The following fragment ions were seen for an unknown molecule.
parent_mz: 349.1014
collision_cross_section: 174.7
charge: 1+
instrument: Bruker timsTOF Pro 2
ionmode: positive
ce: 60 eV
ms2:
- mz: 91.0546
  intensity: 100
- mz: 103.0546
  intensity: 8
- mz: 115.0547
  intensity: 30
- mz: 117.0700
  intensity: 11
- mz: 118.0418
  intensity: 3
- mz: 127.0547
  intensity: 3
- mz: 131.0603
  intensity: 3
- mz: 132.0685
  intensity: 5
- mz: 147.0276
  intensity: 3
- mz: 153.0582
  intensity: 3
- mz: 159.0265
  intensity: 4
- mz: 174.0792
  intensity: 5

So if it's [M+H]+, the molecule itself is 349.1014 - 1.0073 = 348.0941 Da.
Of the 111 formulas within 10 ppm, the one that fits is C20H16N2O2S (+2.5 ppm, RDBE 14).
Observed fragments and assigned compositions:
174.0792 C10H10N2O+, loss of C10H7OS
159.0265 C10H7S+, loss of C10H10N2O2
132.0685 C8H8N2+, loss of C12H9O2S
131.0603 C8H7N2+, loss of C12H10O2S
91.0546 C7H7+, loss of C13H10N2O2S; benzyl/tropylium
Likely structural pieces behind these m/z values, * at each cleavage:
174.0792 *Cc1nnc(Cc2ccccc2)o1
91.0546 *Cc1ccccc1
Answer: 2-benzyl-5-[(naphthalene-2-sulfinyl)methyl]-1,3,4-oxadiazole; C20H16N2O2S; O=S(Cc1nnc(Cc2ccccc2)o1)c1ccc2ccccc2c1
